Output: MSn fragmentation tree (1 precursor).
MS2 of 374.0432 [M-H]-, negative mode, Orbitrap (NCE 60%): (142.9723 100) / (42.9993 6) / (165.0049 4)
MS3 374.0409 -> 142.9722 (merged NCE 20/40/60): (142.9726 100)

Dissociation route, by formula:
C19H14ClFNO2S- -(C13H10FNO2)-> C6H4ClS-
- Which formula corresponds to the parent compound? C19H15ClFNO2S
- Structure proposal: c1(Cl)ccc(Sc2c3n(c4cc(F)ccc24)CCC3CC(=O)O)cc1
